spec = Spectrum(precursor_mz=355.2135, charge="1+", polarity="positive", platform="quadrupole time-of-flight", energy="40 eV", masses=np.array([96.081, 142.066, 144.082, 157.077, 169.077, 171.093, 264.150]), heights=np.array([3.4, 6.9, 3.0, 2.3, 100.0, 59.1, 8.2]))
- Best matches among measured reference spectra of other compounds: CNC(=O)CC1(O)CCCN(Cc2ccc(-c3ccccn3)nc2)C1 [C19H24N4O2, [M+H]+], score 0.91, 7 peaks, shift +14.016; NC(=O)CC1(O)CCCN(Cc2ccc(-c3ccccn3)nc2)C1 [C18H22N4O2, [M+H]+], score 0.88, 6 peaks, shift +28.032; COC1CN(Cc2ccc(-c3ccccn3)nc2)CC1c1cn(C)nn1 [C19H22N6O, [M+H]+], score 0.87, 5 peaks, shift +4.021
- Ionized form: [M+H]+
- Uncharged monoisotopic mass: 354.2056
- Formula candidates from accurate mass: C12H28ClFN8O (+1.0 ppm), C20H26N4O2 (+1.8 ppm), C16H34O6S (-3.9 ppm); 41 CHNOPSFCl formulas within 10 ppm
- Neutral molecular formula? C20H26N4O2
- What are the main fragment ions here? 264.150 C17H18N3+, 171.093 C11H11N2+, 169.077 C11H9N2+, 142.066 C10H8N+, 96.081 C6H10N+
- Tentative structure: CN(C)C(=O)CC1(O)CCCN(Cc2ccc(-c3ccccn3)nc2)C1
